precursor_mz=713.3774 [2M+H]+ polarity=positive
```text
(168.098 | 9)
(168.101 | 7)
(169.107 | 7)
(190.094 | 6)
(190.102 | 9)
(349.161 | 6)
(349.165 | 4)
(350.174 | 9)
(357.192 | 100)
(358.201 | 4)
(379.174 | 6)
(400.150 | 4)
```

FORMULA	C19H24N4O3
GROUPS	amide; benzene ring; piperidine; pyrimidine
SMILES	N(C)(Cc1nc2ccccc2c(=O)[nH]1)C(=O)C1CCCN(C(=O)CC)C1
INSTRUMENT	Bruker timsTOF Pro 2
COLLISION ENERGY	40 eV
CCS	254.9
